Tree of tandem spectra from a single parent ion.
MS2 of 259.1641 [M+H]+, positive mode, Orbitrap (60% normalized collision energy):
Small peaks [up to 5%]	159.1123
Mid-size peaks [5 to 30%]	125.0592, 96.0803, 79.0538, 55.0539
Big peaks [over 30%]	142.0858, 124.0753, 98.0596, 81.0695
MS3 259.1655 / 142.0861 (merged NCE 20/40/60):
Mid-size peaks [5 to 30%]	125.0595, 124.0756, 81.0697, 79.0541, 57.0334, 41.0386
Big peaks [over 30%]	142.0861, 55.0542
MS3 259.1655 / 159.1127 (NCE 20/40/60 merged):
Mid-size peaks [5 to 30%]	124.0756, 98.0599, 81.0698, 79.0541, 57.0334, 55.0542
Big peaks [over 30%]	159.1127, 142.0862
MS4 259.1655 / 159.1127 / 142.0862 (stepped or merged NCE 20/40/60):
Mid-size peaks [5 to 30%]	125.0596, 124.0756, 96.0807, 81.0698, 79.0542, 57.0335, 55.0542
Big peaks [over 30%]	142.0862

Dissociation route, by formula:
C12H23N2O4+, minus C5H11NO2 gives C7H12NO2+
C12H23N2O4+, minus C5H8O2 gives C7H15N2O2+, minus H3N gives C7H12NO2+
- Write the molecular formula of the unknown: C12H22N2O4
- Proposed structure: CC(C)(C)OC(=O)NC(CO)CC1CCNC1=O
